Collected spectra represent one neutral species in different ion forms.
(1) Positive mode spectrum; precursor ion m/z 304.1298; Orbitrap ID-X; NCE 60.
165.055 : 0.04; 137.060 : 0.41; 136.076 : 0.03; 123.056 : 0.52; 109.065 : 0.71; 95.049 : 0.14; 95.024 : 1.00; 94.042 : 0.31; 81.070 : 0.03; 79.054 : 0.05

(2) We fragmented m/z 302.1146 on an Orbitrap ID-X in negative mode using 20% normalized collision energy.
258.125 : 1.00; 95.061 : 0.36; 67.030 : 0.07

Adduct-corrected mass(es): 303.1225 from 304.1298 as [M+H]+; 303.1219 from 302.1146 as [M-H]-.
Formula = C15H17N3O4
Fragments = from the [M+H]+ precursor, 137.060 C8H9O2+, 123.056 C6H7N2O+, 109.065 C7H9O+, 95.024 C4H3N2O+, 94.042 C6H6O+
Smiles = CCn1cc(C(=O)NC(C(=O)O)c2ccc(OC)cc2)cn1
